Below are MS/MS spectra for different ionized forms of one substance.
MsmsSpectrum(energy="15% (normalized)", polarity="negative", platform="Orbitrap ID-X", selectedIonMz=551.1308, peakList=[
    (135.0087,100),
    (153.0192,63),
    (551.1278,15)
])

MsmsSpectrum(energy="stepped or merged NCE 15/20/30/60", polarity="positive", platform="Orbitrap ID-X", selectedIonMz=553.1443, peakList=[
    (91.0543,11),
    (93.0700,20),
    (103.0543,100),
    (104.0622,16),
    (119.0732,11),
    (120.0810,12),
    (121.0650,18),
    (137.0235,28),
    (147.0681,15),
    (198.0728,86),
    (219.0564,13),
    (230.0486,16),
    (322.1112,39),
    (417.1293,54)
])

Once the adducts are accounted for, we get 552.1381 from 551.1308 as [M-H]-, 552.1370 from 553.1443 as [M+H]+.
formula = C28H23ClF2N4O4
fragments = from the [M+H]+ precursor, 219.0564 C11H8FN2O2+; 198.0728 C10H10F2NO+; 137.0235 C7H5O3+; 103.0543 C8H7+; 93.0700 C7H9+
smiles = Cc1cnc(Cl)nc1-c1ccc(N(Cc2ccc(CNC(=O)C(F)F)cc2)C(=O)c2ccc(O)cc2O)cc1
